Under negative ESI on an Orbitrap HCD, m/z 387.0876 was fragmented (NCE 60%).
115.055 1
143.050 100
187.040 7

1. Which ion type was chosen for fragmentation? [M-H]-
2. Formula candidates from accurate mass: C23H16O6 (+0.5 ppm), C20H17FO7 (-2.5 ppm), C13H22F2N2O5S2 (+2.7 ppm), C16H25Cl2F2O2P (+3.0 ppm), C13H17FN6O5S (-4.2 ppm); 93 CHNOPSFCl formulas within 5 ppm
3. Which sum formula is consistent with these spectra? C23H16O6
4. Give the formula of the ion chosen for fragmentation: C23H15O6-
5. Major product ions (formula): 187.040 C11H7O3-, 143.050 C10H7O-
6. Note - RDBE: 16
7. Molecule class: Naphthalenes / Naphthalenecarboxylic acids and derivatives
8. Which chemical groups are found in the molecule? carboxylic acid, phenol, benzene ring
9. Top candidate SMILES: O=C(O)c1cc2ccccc2c(Cc2c(O)c(C(=O)O)cc3ccccc23)c1O
10. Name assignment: Pamoic acid
